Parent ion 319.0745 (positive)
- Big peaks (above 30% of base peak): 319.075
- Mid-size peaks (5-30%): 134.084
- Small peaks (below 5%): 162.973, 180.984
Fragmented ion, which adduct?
[M+H]+
MolecularFormula:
C15H14N2O4S
Deduce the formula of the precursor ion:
C15H15N2O4S+
What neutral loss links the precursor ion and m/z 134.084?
C7H5O4S
Note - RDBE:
10
Which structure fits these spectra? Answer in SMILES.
O=S(=O)(Nc1cnc2c(c1)CCC2)c1cccc2c1OCO2
Instrument:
Orbitrap ID-X
CE:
NCE 20
